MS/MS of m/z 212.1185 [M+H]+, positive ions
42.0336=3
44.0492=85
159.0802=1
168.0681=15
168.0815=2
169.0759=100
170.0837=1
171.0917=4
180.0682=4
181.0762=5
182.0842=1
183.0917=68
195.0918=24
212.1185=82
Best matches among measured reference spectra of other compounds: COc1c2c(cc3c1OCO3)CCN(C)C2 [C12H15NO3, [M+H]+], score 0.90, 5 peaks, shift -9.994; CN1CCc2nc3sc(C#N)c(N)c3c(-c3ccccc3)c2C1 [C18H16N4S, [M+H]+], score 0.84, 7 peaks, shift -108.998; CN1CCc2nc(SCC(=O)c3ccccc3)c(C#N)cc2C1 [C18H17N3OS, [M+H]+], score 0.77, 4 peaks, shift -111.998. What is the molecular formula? C13H13N3. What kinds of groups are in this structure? secondary amine; benzene ring; piperidine. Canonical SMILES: c1cnc2cc3c(cc2n1)C1CNCC3C1. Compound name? Varenicline. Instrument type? Orbitrap ID-X. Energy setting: NCE 45.
